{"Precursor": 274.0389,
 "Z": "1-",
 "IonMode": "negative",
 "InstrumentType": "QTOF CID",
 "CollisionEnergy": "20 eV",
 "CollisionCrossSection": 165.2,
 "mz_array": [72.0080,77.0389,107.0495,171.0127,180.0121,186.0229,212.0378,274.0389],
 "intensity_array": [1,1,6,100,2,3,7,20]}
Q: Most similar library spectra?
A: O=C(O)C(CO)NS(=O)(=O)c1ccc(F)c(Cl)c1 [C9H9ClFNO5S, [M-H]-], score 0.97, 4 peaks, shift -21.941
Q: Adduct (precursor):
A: [M-H]-
Q: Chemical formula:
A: C10H13NO6S
Q: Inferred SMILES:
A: c1ccc(OC)c(S(=O)(=O)NC(CO)C(=O)O)c1
Q: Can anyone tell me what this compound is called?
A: (2R)-3-hydroxy-2-(2-methoxybenzenesulfonamido)propanoic acid
